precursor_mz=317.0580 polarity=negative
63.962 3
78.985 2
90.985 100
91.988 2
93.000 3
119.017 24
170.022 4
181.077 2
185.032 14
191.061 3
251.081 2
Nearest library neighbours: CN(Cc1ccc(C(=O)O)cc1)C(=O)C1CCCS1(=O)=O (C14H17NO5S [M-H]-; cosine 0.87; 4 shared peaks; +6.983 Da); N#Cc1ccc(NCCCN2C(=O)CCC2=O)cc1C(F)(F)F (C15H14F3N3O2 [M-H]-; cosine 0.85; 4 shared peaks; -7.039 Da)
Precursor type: [M-H]-
Which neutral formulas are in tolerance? C13H13F3N2O2S (+0.9 ppm), C9H12FN6O4P (+3.5 ppm), C9H16ClFN2O7 (+7.1 ppm), C11H7FN8O3 (+8.7 ppm), C10H17F3N2O2S2 (-9.7 ppm); 83 CHNOPSFCl formulas within 10 ppm
What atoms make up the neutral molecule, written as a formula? C13H13F3N2O2S
Top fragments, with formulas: 185.032 C8H4F3N2-, 170.022 C8H3F3N-, 119.017 C4H7O2S-, 90.985 C2H3O2S-, 63.962 O2S-
Functional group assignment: sulfone, aniline nitrogen, nitrile, benzene ring, trifluoromethyl
In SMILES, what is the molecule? N#Cc1ccc(C(F)(F)F)c(NCC2CCCS2(=O)=O)c1
Instrument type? Bruker timsTOF Pro 2
CE: 40 eV
Collision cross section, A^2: 171.3
